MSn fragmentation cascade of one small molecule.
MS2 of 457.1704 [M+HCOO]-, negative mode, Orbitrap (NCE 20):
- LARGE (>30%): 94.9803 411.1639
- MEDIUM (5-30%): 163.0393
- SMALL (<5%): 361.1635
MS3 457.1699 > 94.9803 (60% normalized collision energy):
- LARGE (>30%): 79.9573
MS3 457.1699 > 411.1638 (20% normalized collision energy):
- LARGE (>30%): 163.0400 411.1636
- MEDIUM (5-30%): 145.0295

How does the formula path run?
C21H29O11- -(CH2O2)-> C20H27O9-
formula	C20H28O9
class	Fatty Acyls / Fatty acyl glycosides
np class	Shikimates and Phenylpropanoids > Phenylpropanoids (C6-C3)
smiles	O1C(CO)C(O)C(O)C(O)C1OC(C)CC(C)OC(=O)C=Cc1ccc(O)cc1
